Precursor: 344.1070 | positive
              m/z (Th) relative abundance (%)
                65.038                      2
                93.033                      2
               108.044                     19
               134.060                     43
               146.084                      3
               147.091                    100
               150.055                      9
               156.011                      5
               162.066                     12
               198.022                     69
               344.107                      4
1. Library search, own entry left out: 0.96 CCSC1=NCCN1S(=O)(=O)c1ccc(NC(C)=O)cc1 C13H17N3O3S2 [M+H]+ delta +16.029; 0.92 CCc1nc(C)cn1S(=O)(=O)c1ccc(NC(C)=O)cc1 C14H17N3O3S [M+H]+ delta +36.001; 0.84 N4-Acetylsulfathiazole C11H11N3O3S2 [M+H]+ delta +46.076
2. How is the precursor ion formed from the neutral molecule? [M+H]+
3. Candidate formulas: C11H23Cl2N5OS (-0.9 ppm), C11H16F3N3O6 (+1.8 ppm), C17H17N3O3S (+1.9 ppm); 37 CHNOPSFCl formulas within 5 ppm
4. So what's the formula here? C17H17N3O3S
5. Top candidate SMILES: CC(=O)Nc1ccc(S(=O)(=O)n2cnc3cc(C)c(C)cc32)cc1
6. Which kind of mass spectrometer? Orbitrap ID-X
7. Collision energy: NCE 30
